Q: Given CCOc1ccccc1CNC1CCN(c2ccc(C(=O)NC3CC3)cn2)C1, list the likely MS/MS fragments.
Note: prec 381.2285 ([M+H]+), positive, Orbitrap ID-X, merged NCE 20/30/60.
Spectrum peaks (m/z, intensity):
M/Z;Height;Ion
79.0538;2.4;C6H7+
91.0538;42.7;C7H7+
105.0695;2.5;C8H9+
107.0488;9.0;C7H7O+
107.0852;14.9;C8H11+
109.0644;11.3;C7H9O+
115.0539;2.2;C9H7+
117.0695;3.8;C9H9+
119.0600;7.2;C7H7N2+
135.0801;100.0;C9H11O+
190.0973;10.8;C10H12N3O+
245.1395;4.1;C13H17N4O+
298.1914;12.5;C18H24N3O+
381.2280;14.3;C22H29N4O2+
